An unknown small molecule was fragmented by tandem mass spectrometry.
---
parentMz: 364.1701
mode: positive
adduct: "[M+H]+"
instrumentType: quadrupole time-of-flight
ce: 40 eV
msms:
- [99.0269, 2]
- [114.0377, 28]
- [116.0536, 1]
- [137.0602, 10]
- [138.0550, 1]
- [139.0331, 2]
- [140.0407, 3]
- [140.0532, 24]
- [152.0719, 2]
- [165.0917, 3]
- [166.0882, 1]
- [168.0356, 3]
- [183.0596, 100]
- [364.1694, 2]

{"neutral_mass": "363.1617", "precursor_ion": "C18H26N3O3S+", "fragments": "183.0596 C8H11N2OS+; 140.0532 C7H10NS+; 114.0377 C5H8NS+", "formula": "C18H25N3O3S", "rdbe": "8", "groups": "methoxy; urea; benzene ring; thiazole", "smiles": "CCOc1ccc(CNC(=O)NC(C)c2sc(C)nc2C)cc1OC"}
